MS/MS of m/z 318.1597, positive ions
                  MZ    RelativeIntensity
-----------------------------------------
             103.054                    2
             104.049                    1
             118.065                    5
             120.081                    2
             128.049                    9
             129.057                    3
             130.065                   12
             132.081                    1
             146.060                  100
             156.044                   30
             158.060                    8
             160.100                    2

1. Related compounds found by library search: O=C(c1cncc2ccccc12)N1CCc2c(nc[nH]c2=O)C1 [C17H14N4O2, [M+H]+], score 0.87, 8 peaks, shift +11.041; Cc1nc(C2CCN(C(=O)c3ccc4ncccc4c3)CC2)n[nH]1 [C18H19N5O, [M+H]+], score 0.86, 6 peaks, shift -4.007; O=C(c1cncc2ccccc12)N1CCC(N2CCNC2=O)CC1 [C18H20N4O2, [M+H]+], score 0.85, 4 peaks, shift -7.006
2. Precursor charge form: [M+H]+
3. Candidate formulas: C20H19N3O (-1.2 ppm), C10H25FN3O5P (+2.6 ppm), C13H16FN9 (+3.6 ppm); 14 CHNOPSFCl formulas within 5 ppm
4. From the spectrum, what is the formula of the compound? C20H19N3O
5. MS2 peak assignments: 156.044 C10H6NO+; 146.060 C9H8NO+; 130.065 C9H8N+
6. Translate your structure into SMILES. O=C(c1cncc2ccccc12)N1CCN(c2ccccc2)CC1
7. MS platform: Orbitrap ID-X
8. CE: 60% (normalized)
